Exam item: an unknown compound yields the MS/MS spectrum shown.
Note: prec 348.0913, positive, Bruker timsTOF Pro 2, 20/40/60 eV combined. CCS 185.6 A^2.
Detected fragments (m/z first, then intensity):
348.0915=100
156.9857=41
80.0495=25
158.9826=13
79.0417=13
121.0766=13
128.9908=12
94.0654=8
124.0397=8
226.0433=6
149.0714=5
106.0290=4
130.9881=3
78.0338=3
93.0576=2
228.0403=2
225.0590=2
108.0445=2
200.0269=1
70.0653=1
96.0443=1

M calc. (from [M+H]+): 348.0913 - 1.0073 = 347.0840 Da
Taking C17H15ClFN3O2 from the 79 candidates at 10 ppm (+1.0 ppm error, RDBE 11).
Interpreting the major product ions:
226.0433 C11H10ClFNO+, loss of C6H6N2O
156.9857 C7H3ClFO+, loss of C10H13N3O
149.0714 C8H9N2O+, loss of C9H7ClFNO
128.9908 C6H3ClF+, loss of C11H13N3O2
124.0397 C6H6NO2+, loss of C11H10ClFN2
121.0766 C7H9N2+, loss of C10H7ClFNO2
106.0290 C6H4NO+, loss of C11H12ClFN2O
80.0495 C5H6N+, loss of C12H10ClFN2O2
79.0417 C5H5N+, loss of C12H11ClFN2O2
For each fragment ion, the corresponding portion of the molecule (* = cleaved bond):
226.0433 *CCN(CC*)C(=O)c1ccc(F)c(Cl)c1
156.9857 *C(=O)c1ccc(F)c(Cl)c1
128.9908 *c1ccc(F)c(Cl)c1
106.0290 *C(=O)c1ccncc1
Solution: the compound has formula C17H15ClFN3O2 and SMILES O=C(c1ccncc1)N1CCN(C(=O)c2ccc(F)c(Cl)c2)CC1.
